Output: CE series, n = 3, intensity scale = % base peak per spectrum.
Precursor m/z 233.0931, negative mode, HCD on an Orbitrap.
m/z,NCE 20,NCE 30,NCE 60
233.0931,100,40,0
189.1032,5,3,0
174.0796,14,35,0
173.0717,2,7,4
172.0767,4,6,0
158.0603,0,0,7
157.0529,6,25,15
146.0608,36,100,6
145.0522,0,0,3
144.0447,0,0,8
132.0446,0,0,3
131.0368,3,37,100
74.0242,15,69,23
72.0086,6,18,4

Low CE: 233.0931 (C12H13N2O3-) most intense. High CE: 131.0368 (C8H5NO-) most intense.
Which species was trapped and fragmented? [M-H]-. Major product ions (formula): 174.0796 C10H10N2O-, 157.0529 C10H7NO-, 146.0608 C9H8NO-, 131.0368 C8H5NO-, 74.0242 C2H4NO2-, 72.0086 C2H2NO2-. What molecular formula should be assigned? C12H14N2O3. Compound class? Indoles and derivatives. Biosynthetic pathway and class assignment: Amino acids and Peptides / Small peptides. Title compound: 5-Methoxy-dl-tryptophan. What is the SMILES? COc1ccc2[nH]cc(CC(N)C(=O)O)c2c1.
